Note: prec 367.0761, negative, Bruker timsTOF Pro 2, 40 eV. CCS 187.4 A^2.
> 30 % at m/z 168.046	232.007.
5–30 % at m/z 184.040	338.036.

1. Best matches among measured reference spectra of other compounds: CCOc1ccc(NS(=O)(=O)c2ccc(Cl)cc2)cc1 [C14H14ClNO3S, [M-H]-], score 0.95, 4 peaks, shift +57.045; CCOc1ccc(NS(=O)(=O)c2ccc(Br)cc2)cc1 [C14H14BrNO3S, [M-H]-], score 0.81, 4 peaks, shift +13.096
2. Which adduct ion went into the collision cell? [M-H]-
3. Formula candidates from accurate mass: C19H16N2O4S (+0.8 ppm), C17H18FO6P (+2.4 ppm), C14H14ClFN6O3 (+9.2 ppm); 153 CHNOPSFCl formulas within 10 ppm
4. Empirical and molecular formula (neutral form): C19H16N2O4S
5. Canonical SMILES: CCOc1ccc(NS(=O)(=O)c2ccc3c4c(cccc24)C(=O)N3)cc1
6. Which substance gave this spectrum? N-(4-ethoxyphenyl)-3-oxo-2-azatricyclo[6.3.1.0,4,12]dodeca-1(11),4(12),5,7,9-pentaene-9-sulfonamide
